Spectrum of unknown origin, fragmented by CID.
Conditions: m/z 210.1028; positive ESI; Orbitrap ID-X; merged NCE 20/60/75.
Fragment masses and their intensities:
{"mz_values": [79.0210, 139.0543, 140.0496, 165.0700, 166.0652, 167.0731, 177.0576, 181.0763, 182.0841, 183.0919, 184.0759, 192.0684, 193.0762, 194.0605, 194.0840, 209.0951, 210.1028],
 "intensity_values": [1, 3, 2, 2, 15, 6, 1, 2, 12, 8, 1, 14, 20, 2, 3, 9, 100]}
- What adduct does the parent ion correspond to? [M+H]+
- Computed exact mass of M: 209.0953
- Formula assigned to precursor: C13H12N3+
- Annotated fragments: 209.0951 C13H11N3+, 193.0762 C13H9N2+, 192.0684 C13H8N2+
- Give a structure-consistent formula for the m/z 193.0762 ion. C13H9N2+
- What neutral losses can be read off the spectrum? H3N (ammonia) to 193.0762
- Which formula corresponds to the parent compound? C13H11N3
- How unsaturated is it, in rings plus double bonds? 10
- Assigned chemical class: Quinolines and derivatives / Benzoquinolines
- Substructures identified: aniline nitrogen; benzene ring; pyridine
- Structure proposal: Nc1ccc2cc3ccc(N)cc3nc2c1
- Compound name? Proflavine
